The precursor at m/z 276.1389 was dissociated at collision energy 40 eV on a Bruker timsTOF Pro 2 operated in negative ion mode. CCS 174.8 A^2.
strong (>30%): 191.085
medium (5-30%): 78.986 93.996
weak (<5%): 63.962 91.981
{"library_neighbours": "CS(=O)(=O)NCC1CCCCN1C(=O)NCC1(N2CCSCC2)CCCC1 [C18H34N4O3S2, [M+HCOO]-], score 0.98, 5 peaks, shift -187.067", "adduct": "[M-H]-", "neutral_mass": "277.1460", "formula": "C11H23N3O3S", "fragments": "191.085 C7H15N2O2S-; 93.996 CH4NO2S-; 91.981 CH2NO2S-; 78.986 CH3O2S-; 63.962 O2S-", "smiles": "CCCNC(=O)N1CCCCC1CNS(C)(=O)=O"}
